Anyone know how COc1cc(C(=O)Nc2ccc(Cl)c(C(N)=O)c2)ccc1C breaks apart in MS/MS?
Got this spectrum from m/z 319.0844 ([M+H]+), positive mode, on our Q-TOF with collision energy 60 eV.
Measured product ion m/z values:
S (>30%): 91.0547 [C7H7+]
M (5-30%): 77.0389 [C6H5+] 121.0653 [C8H9O+] 149.0609 [C9H9O2+] 106.0415 105.0340 [C7H5O+] 78.0464 [C6H6+] 136.9794 [C7H2ClO+] 108.9846 [C6H2Cl+] 108.0567 65.0392
W (<5%): 123.9955 [C6H3ClN+]
CCS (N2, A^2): 180.1
